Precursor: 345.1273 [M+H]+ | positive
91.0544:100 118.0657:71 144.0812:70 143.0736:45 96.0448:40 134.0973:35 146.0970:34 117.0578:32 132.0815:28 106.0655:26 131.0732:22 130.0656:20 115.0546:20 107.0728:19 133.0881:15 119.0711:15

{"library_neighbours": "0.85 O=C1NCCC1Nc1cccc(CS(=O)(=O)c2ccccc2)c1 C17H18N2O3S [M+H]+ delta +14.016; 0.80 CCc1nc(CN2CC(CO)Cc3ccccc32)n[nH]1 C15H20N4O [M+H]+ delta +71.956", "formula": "C18H20N2O3S", "smiles": "CN1CCC(Nc2cccc(CS(=O)(=O)c3ccccc3)c2)C1=O", "instrument": "Bruker timsTOF Pro 2", "collision_energy": "60 eV", "ccs": "177.5"}
